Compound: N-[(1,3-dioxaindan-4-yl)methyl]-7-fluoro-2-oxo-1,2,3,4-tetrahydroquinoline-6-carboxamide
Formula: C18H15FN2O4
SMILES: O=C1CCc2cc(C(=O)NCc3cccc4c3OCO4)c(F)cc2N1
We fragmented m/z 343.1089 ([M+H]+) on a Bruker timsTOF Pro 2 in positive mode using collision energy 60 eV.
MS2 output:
[192.0463, 57](C10H7FNO2+) [164.0512, 25](C9H7FNO+) [150.0356, 13](C8H5FNO+) [136.0551, 37](C8H7FN+) [135.0448, 100] [105.0342, 30] [79.0554, 19] [77.0397, 61]
